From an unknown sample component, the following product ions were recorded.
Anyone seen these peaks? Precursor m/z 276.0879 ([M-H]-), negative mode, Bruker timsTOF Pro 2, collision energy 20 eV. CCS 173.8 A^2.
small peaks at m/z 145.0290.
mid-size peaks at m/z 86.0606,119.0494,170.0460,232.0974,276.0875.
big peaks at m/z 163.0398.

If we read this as [M-H]-, the neutral should be 276.0879 + 1.0073 = 277.0952 Da.
Got 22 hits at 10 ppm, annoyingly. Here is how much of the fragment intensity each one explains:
C14H15NO5 +0.6 ppm, 100%
C12H17F2NO2S +1.3 ppm, 99%
C9H18F3NO3S -2.8 ppm, 89%
C8H16N5O4P +4.3 ppm, 100%
C12H12FN5O2 -8.4 ppm, 94%
Fragment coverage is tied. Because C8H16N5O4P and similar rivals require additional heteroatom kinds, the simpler C14H15NO5 is chosen (+0.6 ppm; RDBE 8).
Proposed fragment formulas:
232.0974 C13H14NO3-, loss of carbon dioxide (CO2)
170.0460 C7H8NO4-, loss of C7H6O
119.0494 C8H7O-, loss of C6H7NO4
86.0606 C4H8NO-, loss of C10H6O4
The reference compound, O=C(O)C1COCCN1C(=O)C1Cc2ccccc2O1, has the formula C14H15NO5.
